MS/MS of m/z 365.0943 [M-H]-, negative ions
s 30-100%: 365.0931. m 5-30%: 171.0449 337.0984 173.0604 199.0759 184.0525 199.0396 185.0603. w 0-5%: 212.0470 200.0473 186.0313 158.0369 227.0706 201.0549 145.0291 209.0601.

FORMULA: C22H19ClO3
FRAGMENTS: 337.0984 C21H18ClO2-, 199.0759 C13H11O2-, 184.0525 C12H8O2-, 173.0604 C11H9O2-, 171.0449 C11H7O2-
NEUTRAL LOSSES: CO (carbon monoxide) to 337.0984
CLASS: Naphthoquinones
GROUPS: ketone; benzene ring; aryl chloride
SMILES: O=C1C(=O)c2ccccc2C(O)=C1C1CCC(c2ccc(Cl)cc2)CC1
NAME: Atovaquone
INSTRUMENT: Orbitrap ID-X, MSn scans merged into one pseudo-MS2
COLLISION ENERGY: stepped or merged NCE 20/40/60
